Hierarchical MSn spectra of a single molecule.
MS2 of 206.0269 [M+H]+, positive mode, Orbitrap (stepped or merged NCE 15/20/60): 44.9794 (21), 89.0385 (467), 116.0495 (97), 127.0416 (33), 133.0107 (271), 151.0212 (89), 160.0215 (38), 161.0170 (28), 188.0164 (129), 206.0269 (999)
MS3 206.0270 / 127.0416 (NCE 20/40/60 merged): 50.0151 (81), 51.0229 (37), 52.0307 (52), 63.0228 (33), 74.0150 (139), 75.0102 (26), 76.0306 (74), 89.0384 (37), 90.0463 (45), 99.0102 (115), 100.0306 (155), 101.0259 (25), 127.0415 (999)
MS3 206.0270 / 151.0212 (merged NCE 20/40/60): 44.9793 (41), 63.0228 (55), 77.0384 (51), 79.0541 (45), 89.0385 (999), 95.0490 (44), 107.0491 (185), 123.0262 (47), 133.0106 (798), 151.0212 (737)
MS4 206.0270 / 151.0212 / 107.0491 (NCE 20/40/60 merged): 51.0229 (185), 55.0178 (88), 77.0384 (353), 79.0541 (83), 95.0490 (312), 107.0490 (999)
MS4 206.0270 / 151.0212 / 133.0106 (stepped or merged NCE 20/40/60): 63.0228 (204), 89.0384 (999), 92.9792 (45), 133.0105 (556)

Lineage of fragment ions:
C10H8NO2S+, minus C2HNO gives C8H7OS+, minus CS gives C7H7O+
C10H8NO2S+, minus C2HNO gives C8H7OS+, minus H2O gives C8H5S+
Formula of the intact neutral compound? C10H7NO2S. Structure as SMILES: c1ccccc1-c1scnc1C(=O)O.
